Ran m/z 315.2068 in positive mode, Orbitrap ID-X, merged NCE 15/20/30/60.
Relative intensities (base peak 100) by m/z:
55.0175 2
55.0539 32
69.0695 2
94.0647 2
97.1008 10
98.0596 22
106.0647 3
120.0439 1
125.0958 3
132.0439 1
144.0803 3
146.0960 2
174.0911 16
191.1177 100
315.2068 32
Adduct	[M+H]+
Formula	C19H26N2O2
Smiles	O=C(CC1CCCCC1)NCC1CC(=O)N(c2ccccc2)C1
